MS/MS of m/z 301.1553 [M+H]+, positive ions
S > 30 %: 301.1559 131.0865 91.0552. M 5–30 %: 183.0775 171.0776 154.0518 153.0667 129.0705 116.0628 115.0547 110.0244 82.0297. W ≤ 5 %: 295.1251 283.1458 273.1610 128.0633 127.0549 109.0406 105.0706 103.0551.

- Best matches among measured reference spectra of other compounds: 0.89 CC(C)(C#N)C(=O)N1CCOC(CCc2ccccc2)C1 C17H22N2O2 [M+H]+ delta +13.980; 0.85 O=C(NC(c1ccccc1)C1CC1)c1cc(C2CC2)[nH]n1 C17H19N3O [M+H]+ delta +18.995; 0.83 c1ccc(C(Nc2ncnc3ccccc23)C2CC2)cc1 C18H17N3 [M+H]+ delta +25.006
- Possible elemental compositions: C10H20N8OS (-0.2 ppm), C11H26Cl2N4O (-1.1 ppm), C17H20N2O3 (+2.1 ppm), C14H27ClF2S (-3.3 ppm), C17H20F4 (-7.0 ppm); 33 CHNOPSFCl formulas within 10 ppm
- MolecularFormula: C17H20N2O3
- Note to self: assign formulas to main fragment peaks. 154.0518 C7H8NO3+; 131.0865 C10H11+; 91.0552 C7H7+
- The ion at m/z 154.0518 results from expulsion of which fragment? C10H13N
- Output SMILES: Cc1cc(C(=O)N2CCOC(CCc3ccccc3)C2)on1
- Instrument: Bruker timsTOF Pro 2
- Energy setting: stepped 20/40/60 eV
